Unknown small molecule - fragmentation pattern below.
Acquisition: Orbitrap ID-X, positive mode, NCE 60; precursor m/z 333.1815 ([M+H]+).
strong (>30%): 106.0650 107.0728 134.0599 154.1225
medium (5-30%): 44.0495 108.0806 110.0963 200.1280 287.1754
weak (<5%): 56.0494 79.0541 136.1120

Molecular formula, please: C18H24N2O4. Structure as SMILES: Cc1ccncc1CC(=O)N1CCC(C2CCC(C(=O)O)O2)CC1.
